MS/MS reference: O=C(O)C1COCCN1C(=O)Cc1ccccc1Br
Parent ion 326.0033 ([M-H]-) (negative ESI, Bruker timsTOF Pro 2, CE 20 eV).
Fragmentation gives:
strong (>30%): 130.051 [C5H8NO3-]
medium (5-30%): 326.002 [C13H13BrNO4-] 282.013 [C12H13BrNO2-] 194.945 [C8H4BrO-] 168.966 [C7H6Br-]
weak (<5%): 212.956 78.918 [Br-]
CCS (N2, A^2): 188.7
